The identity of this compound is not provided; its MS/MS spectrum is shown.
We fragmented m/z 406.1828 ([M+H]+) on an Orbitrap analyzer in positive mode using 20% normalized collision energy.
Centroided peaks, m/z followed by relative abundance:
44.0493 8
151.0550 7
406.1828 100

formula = C22H25F2NO4
name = Levonebivolol
smiles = OC(CNCC(O)C1CCc2cc(F)ccc2O1)C1CCc2cc(F)ccc2O1
